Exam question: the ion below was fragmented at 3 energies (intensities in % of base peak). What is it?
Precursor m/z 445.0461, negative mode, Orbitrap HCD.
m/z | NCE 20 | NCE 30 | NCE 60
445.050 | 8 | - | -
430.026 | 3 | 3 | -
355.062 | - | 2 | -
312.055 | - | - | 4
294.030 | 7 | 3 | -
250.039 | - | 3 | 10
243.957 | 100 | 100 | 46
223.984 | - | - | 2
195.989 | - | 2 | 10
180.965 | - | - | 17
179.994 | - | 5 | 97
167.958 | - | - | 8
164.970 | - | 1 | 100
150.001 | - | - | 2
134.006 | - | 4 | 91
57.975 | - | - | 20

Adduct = [M-H]-
Fragments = 243.957 C8H6NO2S3-
Formula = C19H18N4O3S3
Name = N-(1,5-dimethyl-3-oxo-2-phenyl-2,3-dihydro-1H-pyrazol-4-yl)-2-(methylthio)-1,3-benzothiazole-6-sulfonamide
Smiles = c1ccccc1-n1c(=O)c(NS(=O)(=O)c2ccc3nc(SC)sc3c2)c(C)n1C
